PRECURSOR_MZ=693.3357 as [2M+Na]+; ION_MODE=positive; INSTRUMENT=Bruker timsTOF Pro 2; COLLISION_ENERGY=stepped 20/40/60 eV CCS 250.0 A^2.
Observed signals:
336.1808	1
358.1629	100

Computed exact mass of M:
335.1733
Elemental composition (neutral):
C18H25NO5
